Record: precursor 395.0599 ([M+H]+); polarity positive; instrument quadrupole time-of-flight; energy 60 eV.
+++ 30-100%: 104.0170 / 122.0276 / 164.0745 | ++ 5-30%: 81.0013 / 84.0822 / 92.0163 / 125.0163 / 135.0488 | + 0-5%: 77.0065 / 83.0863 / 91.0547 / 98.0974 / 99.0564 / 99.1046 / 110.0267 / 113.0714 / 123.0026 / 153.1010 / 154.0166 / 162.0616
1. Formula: C15H20Cl2N2O4S
2. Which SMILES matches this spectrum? CC1CCN(C(=O)NCCOc2ccc(Cl)c(Cl)c2)CCS1(=O)=O
